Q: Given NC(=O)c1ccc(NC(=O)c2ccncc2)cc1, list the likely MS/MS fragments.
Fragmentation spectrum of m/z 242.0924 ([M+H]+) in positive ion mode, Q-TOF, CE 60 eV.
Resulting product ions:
# 30-100%
78.0343 [C5H4N+]; 79.0420 [C5H5N+]
# 5-30%
96.0451
# 0-5%
75.0238 [C6H3+]; 77.0394 [C6H5+]; 93.0328; 106.0292 [C6H4NO+]
